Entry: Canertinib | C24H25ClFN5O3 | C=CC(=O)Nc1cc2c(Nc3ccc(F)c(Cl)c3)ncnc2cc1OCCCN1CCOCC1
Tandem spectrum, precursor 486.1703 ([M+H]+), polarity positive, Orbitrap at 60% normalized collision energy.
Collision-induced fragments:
	70.065 : 2
	100.076 : 55
	128.107 : 100
